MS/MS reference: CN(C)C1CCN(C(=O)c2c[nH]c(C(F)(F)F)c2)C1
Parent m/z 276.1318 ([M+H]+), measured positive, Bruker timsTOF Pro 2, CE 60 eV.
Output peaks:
mass/charge|Abund
142.010|100.0
114.015|33.0
162.017|16.7
87.004|5.7
Collision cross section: 160.0
